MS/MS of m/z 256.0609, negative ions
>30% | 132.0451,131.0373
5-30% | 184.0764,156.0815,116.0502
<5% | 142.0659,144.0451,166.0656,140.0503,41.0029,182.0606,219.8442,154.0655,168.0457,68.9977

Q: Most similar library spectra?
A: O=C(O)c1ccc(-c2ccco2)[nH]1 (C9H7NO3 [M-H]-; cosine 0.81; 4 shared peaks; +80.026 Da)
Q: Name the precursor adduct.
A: [M-H]-
Q: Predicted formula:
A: C14H11NO4
Q: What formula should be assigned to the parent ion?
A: C14H10NO4-
Q: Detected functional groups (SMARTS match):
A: carboxylic acid, lactam, benzene ring, furan
Q: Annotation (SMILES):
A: O=C(O)c1occc1CN1C(=O)Cc2ccccc21
Q: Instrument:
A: Orbitrap ID-X
Q: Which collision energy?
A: 60% (normalized)
